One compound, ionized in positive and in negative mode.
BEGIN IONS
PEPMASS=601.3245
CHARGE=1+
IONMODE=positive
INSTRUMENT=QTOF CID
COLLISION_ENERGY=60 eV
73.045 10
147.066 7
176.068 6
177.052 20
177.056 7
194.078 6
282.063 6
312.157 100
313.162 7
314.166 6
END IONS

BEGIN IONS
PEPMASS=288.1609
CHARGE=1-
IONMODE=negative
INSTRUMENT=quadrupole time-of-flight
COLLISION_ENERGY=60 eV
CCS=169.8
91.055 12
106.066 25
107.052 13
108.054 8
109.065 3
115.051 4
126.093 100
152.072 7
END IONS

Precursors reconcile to 289.1676 from 601.3245 as [2M+Na]+; 289.1682 from 288.1609 as [M-H]-.
- Write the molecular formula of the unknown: C17H23NO3
- Give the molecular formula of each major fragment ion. from the [M-H]- precursor, 152.072 C8H10NO2-, 126.093 C7H12NO-, 107.052 C7H7O-, 106.066 C7H8N-, 91.055 C7H7-
- Which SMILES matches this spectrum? Cc1ccccc1C(C)NC(=O)C1CCCC(C(=O)O)C1
